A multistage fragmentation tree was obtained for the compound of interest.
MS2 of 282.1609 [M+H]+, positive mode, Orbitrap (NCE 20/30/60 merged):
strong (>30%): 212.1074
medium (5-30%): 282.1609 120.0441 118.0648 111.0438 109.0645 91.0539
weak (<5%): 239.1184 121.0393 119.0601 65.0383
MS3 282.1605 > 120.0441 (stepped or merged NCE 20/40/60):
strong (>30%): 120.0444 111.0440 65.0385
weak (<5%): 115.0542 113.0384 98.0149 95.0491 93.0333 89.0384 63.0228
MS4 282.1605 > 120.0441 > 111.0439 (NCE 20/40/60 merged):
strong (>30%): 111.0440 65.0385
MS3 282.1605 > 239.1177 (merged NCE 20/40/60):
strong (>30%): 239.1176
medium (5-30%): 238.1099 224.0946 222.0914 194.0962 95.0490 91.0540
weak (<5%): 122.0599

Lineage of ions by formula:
C17H20N3O+ -(C10H14N2)-> C7H6NO+
C17H20N3O+ -(C2H5N)-> C15H15N2O+
{"formula": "C17H19N3O", "class": "Organic nitrogen compounds > Organonitrogen compounds > Amines", "name": "phentolamine", "smiles": "Cc1ccc(N(CC2=NCCN2)c2cccc(O)c2)cc1"}
